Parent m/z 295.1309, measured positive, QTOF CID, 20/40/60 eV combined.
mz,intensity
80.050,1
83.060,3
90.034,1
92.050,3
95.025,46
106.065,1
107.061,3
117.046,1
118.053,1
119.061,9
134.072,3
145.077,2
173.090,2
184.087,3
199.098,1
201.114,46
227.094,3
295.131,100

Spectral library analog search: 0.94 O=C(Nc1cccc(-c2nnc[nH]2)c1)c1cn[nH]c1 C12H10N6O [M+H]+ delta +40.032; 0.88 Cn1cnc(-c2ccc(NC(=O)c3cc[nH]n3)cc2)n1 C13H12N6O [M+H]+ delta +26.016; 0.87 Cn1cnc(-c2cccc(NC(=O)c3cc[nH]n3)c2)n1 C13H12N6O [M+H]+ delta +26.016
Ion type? [M+H]+
Molecular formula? C15H14N6O
Enter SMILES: c1cc(NC(=O)c2cn[nH]c2)cc(-c2nc(C3CC3)n[nH]2)c1
